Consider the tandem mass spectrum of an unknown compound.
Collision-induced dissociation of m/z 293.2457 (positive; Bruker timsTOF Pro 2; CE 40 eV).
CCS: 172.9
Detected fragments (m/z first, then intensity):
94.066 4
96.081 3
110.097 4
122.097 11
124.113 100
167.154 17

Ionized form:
[M+H]+
Molecular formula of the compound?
C15H28N6
Identify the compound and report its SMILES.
n1nnn(CCCC)c1CN1CCC2(CCCN(C)C2)C1
What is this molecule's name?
2-[(1-butyl-1H-1,2,3,4-tetrazol-5-yl)methyl]-7-methyl-2,7-diazaspiro[4.5]decane
